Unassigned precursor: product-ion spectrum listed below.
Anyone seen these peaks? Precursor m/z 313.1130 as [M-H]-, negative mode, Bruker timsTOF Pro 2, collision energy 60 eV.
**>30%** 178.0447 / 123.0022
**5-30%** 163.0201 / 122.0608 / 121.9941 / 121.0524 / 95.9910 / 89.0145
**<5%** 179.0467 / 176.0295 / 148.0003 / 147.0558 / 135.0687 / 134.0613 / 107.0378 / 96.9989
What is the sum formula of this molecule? C16H18N4OS. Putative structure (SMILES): CCc1nc(NCc2[nH]cc(C)c(=O)c2C)c2ccsc2n1.
